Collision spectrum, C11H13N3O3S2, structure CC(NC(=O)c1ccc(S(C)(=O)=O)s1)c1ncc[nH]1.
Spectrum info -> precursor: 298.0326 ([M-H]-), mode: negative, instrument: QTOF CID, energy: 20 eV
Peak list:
- Tall, > 30 %: 160.974 [C5H5O2S2-]	203.980 [C6H6NO3S2-]
- Medium, 5–30 %: 93.046 [C5H5N2-]	218.039 [C10H8N3OS-]	298.032 [C11H12N3O3S2-]
